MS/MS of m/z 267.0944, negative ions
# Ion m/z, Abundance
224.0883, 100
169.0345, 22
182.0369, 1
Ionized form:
[M-H]-
Neutral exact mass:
268.1023
Formula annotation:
C13H14F2N2O2
Peak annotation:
224.0883 C12H12F2NO-, 169.0345 C8H5F2NO-
Predicted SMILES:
C=C(C)CNC(=O)NC1COc2cc(F)cc(F)c21
MS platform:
Bruker timsTOF Pro 2
Which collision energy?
20 eV
Collision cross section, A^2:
156.7
